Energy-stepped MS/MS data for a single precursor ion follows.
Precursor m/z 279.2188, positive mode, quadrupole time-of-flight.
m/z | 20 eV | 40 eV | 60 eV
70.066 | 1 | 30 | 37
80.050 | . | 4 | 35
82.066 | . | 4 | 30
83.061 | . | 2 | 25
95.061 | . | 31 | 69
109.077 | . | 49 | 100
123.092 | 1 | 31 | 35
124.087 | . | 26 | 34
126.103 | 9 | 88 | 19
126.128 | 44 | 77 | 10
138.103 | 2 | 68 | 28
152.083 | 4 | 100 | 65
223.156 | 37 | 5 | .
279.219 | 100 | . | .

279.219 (C15H27N4O+) dominates at low energy and 109.077 (C6H9N2+) at high energy.
Adduct	[M+H]+
Formula	C15H26N4O
Smiles	Cc1nn(C)c(C)c1NC(=O)CN(CC(C)C)C1CC1
